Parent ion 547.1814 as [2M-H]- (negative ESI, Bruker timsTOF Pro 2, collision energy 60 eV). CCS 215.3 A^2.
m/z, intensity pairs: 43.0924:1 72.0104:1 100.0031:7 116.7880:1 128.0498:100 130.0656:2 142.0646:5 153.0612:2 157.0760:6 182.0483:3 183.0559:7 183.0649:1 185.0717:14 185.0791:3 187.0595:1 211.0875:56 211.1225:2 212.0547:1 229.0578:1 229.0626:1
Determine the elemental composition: C14H14N2O4. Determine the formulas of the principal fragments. 211.0875 C13H11N2O-; 185.0717 C11H9N2O-; 183.0559 C11H7N2O-; 128.0498 C9H6N-; 100.0031 C3H2NO3-. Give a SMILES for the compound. CC(O)C(NC(=O)c1cccc2cccnc12)C(=O)O. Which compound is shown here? (2R,3S)-3-hydroxy-2-[(quinolin-8-yl)formamido]butanoic acid.
